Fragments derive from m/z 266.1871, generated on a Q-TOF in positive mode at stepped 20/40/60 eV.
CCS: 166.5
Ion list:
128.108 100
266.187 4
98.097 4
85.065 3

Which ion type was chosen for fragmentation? [M+H]+. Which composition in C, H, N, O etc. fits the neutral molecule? C14H23N3O2. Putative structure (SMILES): n1oc(CN2CC(C)C(CO)C2)nc1C1CCCC1.
